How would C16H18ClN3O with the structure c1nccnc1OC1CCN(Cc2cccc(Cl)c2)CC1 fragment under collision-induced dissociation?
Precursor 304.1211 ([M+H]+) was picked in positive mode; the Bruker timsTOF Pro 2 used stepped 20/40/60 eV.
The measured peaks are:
intense, over 30%: m/z 304.1220 [C16H19ClN3O+] 125.0165 [C7H6Cl+]
moderate, 5 to 30%: m/z 208.0899 [C12H15ClN+] 154.0428 [C8H9ClN+] 99.0006 89.0396 [C7H5+]
faint, up to 5%: m/z 221.0485 82.0663 [C5H8N+]
CCS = 177.3
